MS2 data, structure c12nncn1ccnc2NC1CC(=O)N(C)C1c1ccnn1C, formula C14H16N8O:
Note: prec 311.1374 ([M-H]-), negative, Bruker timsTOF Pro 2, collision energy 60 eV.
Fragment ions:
intense (above 30% of base peak): 107.037,134.047
moderate (5-30%): 82.040,93.021,106.029
